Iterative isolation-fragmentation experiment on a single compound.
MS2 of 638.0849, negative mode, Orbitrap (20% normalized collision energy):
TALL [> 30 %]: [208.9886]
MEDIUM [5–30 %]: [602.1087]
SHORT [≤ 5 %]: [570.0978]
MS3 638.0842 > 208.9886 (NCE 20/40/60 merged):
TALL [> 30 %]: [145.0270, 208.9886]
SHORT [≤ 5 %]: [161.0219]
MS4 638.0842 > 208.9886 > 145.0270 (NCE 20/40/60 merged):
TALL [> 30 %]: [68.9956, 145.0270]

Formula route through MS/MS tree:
C27H23ClF6NO6S- -(C20H19ClF3NO4)-> C7H4F3O2S- -(O2S)-> C7H4F3-
ADDUCT	[M+Cl]-
FORMULA	C27H23F6NO6S
NAME	Cintirorgon
SMILES	CC(C)(CC1CN(S(=O)(=O)c2cccc(C(F)(F)F)c2)c2cc(-c3cc(F)cc(OC(F)F)c3)ccc2O1)C(=O)O
